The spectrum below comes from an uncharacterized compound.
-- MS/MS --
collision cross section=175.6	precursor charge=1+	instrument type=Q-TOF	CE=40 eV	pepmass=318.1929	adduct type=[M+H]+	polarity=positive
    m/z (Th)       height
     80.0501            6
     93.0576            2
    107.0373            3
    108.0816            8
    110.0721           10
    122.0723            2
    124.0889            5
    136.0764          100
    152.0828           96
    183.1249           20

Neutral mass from [M+H]+: 318.1929 - 1.0073 = 317.1856 Da.
15 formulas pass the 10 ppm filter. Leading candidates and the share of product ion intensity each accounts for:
C16H23N5O2 +1.4 ppm, 100%
C13H24FN5O3 -2.2 ppm, 100%
C14H28N3O3P -3.8 ppm, 100%
Coverage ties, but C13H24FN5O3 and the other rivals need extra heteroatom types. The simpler C16H23N5O2 is right (+1.4 ppm; RDBE 8).
Formulas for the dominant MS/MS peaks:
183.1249 C8H15N4O+, loss of C8H9NO
152.0828 C7H10N3O+, loss of C9H14N2O
136.0764 C8H10NO+, loss of C8H14N4O
124.0889 C6H10N3+, loss of C10H14N2O2
110.0721 C5H8N3+, loss of C11H16N2O2
108.0816 C7H10N+, loss of C9H14N4O2
80.0501 C5H6N+, loss of C11H18N4O2
Cleaved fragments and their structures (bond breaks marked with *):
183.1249 *N(C)CC1OCCC1c1ncn[nH]1
152.0828 *CC1OCCC1c1ncn[nH]1
136.0764 *C(=O)c1cc[nH]c1CCC
110.0721 *CCC(*)c1ncn[nH]1
The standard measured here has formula C16H23N5O2 and structure CCCc1[nH]ccc1C(=O)N(C)CC1OCCC1c1ncn[nH]1.
